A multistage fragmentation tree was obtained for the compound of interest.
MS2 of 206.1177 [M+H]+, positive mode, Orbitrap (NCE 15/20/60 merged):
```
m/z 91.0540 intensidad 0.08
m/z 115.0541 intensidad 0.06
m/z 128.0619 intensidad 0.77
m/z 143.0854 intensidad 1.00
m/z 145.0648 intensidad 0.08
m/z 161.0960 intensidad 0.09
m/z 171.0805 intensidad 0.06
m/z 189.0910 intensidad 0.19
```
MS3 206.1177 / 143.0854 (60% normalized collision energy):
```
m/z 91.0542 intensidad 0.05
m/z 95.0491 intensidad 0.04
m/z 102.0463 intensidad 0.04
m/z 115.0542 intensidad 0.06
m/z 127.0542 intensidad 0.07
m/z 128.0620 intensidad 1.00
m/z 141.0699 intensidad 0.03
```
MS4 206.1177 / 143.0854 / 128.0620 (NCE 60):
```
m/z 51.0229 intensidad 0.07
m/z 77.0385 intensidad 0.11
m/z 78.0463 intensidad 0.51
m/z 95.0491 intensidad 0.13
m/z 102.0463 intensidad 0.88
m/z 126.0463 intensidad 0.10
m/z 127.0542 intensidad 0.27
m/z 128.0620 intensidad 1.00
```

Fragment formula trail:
C12H16NO2+, minus CH5NO2 gives C11H11+, minus CH3 gives C10H8+
Formula	C12H15NO2
Smiles	NC1(C(=O)O)CCCCc2ccccc21
